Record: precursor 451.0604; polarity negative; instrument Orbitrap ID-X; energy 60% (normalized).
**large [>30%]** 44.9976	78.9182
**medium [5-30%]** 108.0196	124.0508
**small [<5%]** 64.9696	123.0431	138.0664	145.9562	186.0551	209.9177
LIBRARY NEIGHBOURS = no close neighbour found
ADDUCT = [M+HCOO]-
FORMULA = C17H19BrN4O3
RDBE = 10
SMILES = COc1ccc(Br)c(C(=O)N2CCC(n3cc(NC(C)=O)cn3)C2)c1
